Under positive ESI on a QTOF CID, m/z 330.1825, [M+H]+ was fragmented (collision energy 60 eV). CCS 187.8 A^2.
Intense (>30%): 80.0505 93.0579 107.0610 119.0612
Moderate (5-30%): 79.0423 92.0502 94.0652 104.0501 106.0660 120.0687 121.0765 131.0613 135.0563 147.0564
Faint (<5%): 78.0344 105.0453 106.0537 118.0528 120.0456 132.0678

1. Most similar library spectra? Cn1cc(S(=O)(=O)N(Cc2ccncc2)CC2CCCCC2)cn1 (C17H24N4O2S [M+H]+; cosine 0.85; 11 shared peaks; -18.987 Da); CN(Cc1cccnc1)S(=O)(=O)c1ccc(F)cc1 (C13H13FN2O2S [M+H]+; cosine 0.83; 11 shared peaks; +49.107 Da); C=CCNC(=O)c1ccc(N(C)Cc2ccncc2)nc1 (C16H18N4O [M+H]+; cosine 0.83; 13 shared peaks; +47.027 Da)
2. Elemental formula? C18H23N3O3
3. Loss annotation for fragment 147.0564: C10H17NO2
4. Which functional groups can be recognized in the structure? amide; methoxy; pyridine
5. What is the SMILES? COc1cc(C(=O)N(Cc2ccncc2)CC2CCCCC2)on1
6. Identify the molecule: N-(cyclohexylmethyl)-3-methoxy-N-[(pyridin-4-yl)methyl]-1,2-oxazole-5-carboxamide
